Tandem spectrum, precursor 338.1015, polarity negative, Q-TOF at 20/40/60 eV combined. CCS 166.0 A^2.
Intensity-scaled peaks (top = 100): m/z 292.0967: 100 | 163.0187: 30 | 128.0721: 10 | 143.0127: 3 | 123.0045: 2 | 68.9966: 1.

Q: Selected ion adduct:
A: [M+HCOO]-
Q: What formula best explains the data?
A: C13H15F4NO2
Q: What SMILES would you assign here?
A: CC(C)C(CO)NC(=O)c1ccc(F)cc1C(F)(F)F
Q: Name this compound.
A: 4-fluoro-N-[(2S)-1-hydroxy-3-methylbutan-2-yl]-2-(trifluoromethyl)benzamide
